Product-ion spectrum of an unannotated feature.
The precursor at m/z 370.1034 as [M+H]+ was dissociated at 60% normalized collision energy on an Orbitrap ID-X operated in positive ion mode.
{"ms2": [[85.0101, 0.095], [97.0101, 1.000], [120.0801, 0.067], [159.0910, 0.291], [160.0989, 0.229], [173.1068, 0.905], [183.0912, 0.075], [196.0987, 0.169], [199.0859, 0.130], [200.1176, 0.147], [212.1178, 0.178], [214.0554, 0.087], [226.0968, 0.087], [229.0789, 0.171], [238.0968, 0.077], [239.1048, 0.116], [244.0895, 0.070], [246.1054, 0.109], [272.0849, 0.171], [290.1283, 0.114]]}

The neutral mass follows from [M+H]+ as 370.1034 - 1.0073 = 369.0961 Da.
Of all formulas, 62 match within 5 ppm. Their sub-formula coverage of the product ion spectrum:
C16H17F2N3O3S +0.7 ppm, 100%
C9H17F2N9OS2 -1.2 ppm, 100%
C19H19N3OS2 -2.3 ppm, 100%
C11H18ClF2N7OS +3.0 ppm, 100%
Candidate C19H19N3OS2 preferred (-2.3 ppm, RDBE 12); candidates such as C16H17F2N3O3S achieve the same coverage only with more heteroatom kinds.
Which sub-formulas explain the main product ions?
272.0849 C14H14N3OS+, loss of C5H6S
246.1054 C13H16N3S+, loss of C6H4OS
239.1048 C14H13N3O+, loss of C5H7S2
229.0789 C13H13N2S+, loss of C6H7NOS
212.1178 C13H14N3+, loss of C6H6OS2
200.1176 C12H14N3+, loss of C7H6OS2
196.0987 C13H12N2+, loss of C6H8NOS2
97.0101 C5H5S+, loss of C14H15N3OS
85.0101 C4H5S+, loss of C15H15N3OS
Possible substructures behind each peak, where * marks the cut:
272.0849 *C(=O)Nc1c2c(nn1-c1cccc(C)c1C)CSC2
246.1054 *Nc1c2c(nn1-c1cccc(C)c1C)CSC2
229.0789 *c1c2c(nn1-c1cccc(C)c1C)CSC2
97.0101 *Cc1cccs1
Best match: Cc1cccc(-n2nc3c(c2NC(=O)Cc2cccs2)CSC3)c1C [C19H19N3OS2]
